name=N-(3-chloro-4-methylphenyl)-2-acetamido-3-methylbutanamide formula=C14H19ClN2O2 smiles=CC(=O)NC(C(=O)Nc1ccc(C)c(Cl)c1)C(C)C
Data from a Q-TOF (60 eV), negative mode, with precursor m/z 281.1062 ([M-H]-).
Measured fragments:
140.027  100% / 159.055  17% / 239.094  5%
CCS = 170.1
